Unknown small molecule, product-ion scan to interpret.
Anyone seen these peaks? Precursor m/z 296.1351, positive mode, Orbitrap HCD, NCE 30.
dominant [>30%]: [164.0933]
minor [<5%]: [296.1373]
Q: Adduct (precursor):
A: [M+H]+
Q: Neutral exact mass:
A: 295.1281
Q: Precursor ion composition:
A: C12H18N5O4+
Q: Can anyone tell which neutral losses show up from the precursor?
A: C5H8O4 (an anhydropentose) to 164.0933
Q: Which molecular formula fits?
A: C12H17N5O4
Q: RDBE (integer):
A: 7
Q: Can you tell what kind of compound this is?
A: Nucleosides, nucleotides, and analogues > Purine nucleosides
Q: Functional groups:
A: alcohol, imidazole, pyrimidine
Q: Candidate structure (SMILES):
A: CN(C)c1ncnc2c1ncn2C1OC(CO)C(O)C1O
Q: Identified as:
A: N6,N6-Dimethyladenosine
